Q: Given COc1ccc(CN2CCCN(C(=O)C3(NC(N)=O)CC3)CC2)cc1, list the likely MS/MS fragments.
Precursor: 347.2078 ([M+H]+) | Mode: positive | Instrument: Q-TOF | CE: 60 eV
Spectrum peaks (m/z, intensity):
strong (>30%): 121.0656 [C8H9O+]
medium (5-30%): 77.0397 [C6H5+] 78.0473 [C6H6+] 91.0550 [C7H7+]
weak (<5%): 106.0421
